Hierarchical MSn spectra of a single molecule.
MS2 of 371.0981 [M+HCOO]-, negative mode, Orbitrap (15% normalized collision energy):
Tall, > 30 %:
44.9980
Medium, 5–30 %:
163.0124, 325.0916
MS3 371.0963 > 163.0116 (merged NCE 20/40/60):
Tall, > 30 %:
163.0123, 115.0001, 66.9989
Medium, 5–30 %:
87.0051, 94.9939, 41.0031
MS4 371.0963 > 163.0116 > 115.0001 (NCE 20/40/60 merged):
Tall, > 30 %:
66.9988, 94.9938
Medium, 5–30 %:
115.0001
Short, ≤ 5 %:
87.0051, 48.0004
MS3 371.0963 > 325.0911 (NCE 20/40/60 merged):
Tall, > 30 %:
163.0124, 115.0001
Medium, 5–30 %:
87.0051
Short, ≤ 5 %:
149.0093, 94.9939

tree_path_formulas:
C15H14F3N4O4- -(CH2O2)-> C14H12F3N4O2-
FORMULA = C14H13F3N4O2
SMILES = C(C(=O)NCCn1nc(C(F)(F)F)ccc1=O)c1cccnc1
